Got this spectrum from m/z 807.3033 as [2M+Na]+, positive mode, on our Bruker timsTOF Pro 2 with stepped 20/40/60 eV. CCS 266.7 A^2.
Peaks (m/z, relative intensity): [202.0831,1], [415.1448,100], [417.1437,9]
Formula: C23H24N2O2S
Precursor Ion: C46H48N4NaO4S2+
Rdbe: 13
Smiles: C1CCC(NC(=O)CCc2ccccc2OC)c2sc(-c3ccccc3)nc21
